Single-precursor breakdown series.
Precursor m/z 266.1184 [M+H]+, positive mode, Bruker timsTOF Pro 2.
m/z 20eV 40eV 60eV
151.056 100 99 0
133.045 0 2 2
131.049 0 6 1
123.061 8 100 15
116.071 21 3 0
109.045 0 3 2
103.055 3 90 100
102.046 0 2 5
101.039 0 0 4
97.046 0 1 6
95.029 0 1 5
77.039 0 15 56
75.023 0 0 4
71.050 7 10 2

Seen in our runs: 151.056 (C9H8FO+) tops the low-energy scan, 103.055 (C8H7+) tops the high-energy scan.
What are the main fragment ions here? 151.056 C9H8FO+, 123.061 C8H8F+, 116.071 C5H10NO2+, 103.055 C8H7+, 77.039 C6H5+, 71.050 C4H7O+. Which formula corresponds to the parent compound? C14H16FNO3. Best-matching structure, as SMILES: O=C(NC1CCOc2c(F)cccc21)C1CCCO1. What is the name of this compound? (2S)-N-[(4S)-8-fluoro-3,4-dihydro-2H-1-benzopyran-4-yl]oxolane-2-carboxamide.
